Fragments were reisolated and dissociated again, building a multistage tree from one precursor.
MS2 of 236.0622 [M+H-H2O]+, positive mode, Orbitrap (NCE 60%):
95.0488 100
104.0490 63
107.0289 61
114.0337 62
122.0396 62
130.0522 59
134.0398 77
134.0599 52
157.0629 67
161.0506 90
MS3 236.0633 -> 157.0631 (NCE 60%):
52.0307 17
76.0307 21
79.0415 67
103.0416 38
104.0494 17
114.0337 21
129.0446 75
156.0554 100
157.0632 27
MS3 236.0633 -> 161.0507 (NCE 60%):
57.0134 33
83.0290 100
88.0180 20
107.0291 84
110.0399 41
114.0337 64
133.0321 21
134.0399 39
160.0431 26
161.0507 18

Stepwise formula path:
C11H8F2N3O+ -(C2HF2O)-> C9H7N3+
formula	C11H9F2N3O2
smiles	c1(C(F)F)cc(C2CC2)nc2c(C(=O)O)cnn12
